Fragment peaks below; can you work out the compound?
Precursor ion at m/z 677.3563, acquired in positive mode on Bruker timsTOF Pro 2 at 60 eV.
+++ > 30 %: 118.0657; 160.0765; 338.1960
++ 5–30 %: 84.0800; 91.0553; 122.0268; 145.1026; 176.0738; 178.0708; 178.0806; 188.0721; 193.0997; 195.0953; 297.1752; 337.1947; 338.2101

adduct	[2M+H]+
formula	C19H22N4O2
smiles	CC(=O)N1c2ccccc2CC1C(=O)N1CCCC1c1cnn(C)c1
name	1-[(2S)-2-[2-(1-methyl-1H-pyrazol-4-yl)pyrrolidine-1-carbonyl]-2,3-dihydro-1H-indol-1-yl]ethan-1-one
